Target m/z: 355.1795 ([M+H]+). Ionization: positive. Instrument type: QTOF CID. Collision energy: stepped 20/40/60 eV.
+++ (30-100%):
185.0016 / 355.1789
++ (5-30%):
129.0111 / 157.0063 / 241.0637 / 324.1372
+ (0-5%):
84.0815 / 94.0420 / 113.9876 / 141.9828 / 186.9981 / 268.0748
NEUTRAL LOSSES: CH5N (methylamine) to 324.1372
FORMULA: C18H27ClN2O3
SMILES: CNC1CCCN(C(=O)c2cc(Cl)c(OCC(C)C)c(OC)c2)C1
